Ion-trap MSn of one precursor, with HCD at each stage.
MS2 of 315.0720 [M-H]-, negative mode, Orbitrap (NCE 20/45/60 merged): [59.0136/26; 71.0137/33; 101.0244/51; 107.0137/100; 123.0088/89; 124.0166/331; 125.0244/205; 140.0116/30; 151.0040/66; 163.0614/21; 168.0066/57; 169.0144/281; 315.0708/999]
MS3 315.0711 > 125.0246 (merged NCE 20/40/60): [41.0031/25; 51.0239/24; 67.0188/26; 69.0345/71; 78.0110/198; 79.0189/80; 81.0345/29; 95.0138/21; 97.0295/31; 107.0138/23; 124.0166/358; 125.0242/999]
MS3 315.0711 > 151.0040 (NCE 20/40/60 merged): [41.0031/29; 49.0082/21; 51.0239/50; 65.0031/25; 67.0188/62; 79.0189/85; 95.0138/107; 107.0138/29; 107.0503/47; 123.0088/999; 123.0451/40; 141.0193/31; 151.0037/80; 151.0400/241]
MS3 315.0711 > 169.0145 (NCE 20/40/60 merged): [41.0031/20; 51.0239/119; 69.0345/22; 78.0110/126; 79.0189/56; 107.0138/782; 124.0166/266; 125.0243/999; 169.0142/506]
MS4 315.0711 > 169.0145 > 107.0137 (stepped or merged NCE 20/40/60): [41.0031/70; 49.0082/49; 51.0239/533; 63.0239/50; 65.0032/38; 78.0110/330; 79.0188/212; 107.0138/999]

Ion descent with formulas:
C13H15O9- -(C7H10O6)-> C6H5O3-
C13H15O9- -(C6H12O5)-> C7H3O4-
C13H15O9- -(C6H10O4)-> C7H5O5- -(CH2O3)-> C6H3O2-
formula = C13H16O9
smiles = O=C(OC1COC(CO)C(O)C1O)c1cc(O)c(O)c(O)c1
name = Ginnalin C
